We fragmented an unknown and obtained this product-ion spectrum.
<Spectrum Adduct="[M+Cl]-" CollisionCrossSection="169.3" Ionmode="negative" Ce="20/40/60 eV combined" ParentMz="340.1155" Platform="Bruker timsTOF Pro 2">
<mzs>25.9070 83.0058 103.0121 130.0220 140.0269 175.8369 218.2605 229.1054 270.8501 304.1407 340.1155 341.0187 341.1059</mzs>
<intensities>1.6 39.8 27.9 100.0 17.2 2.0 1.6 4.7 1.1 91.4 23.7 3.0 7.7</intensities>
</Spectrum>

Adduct [M+Cl]- -> M = 340.1155 - 34.9694 = 305.1461 Da
Entry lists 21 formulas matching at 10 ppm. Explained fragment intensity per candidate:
C12H18F3N5O -0.8 ppm, 94%
C15H17F2N5 +2.9 ppm, 94%
C14H22ClF2N3 -3.1 ppm, 94%
C12H21F2N5S -8.1 ppm, 94%
Coverage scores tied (C12H18F3N5O, C15H17F2N5); formula set to C12H18F3N5O (-0.8 ppm, RDBE 5).
Assign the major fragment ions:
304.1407 C12H17F3N5O-, loss of hydrogen chloride (ClH)
130.0220 C4H2F2N3-, loss of C8H16ClFN2O
Here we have rac-(2R,3R)-1,2-dimethyl-N-[3,3,3-trifluoro-2-(1H-1,2,4-triazol-1-yl)propyl]pyrrolidine-3-carboxamide, C12H18F3N5O, whose SMILES is FC(F)(F)C(CNC(=O)C1CCN(C)C1C)n1cncn1.
